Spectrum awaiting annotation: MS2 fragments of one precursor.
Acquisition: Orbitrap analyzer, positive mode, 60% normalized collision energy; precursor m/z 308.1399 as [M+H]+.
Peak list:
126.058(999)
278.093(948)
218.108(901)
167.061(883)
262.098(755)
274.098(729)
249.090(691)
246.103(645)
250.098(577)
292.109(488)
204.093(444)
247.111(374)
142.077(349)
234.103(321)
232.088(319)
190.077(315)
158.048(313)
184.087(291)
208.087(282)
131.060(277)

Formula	C15H18FN3O3
Smiles	n1cnc(Nc2cc(OC)c(OC)c(OC)c2)c(F)c1CC
Name	6-Ethyl-5-fluoro-N-(3,4,5-trimethoxyphenyl)pyrimidin-4-amine
